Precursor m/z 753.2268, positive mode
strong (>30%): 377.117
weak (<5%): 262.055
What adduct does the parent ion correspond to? [2M+H]+. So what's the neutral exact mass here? 376.1093. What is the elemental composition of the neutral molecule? C18H20N2O5S. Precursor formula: C36H41N4O10S2+. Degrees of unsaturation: 10. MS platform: Bruker timsTOF Pro 2. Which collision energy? 20 eV. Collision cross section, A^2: 267.7.
